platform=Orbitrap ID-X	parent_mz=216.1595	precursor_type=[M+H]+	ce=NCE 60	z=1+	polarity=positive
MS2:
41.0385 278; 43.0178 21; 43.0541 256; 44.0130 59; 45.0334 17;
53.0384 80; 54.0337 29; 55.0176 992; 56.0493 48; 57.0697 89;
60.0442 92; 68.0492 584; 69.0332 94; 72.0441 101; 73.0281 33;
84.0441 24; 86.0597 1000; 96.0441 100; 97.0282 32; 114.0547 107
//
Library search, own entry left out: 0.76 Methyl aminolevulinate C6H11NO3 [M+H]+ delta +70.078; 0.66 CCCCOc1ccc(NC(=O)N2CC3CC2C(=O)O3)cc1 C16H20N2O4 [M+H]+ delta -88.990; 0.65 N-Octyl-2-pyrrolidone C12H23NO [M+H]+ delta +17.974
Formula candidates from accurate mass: C11H21NO3 (+0.4 ppm)
Determine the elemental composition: C11H21NO3
Can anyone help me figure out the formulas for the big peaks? 86.0597 C4H8NO+; 68.0492 C4H6N+; 55.0176 C3H3O+; 43.0541 C3H7+; 41.0385 C3H5+
Diagnostic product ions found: 57.0697 = butyl cation
Resolved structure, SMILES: C(CCCCC)OC(=O)CCC(=O)CN
Common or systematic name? Hexaminolevulinate
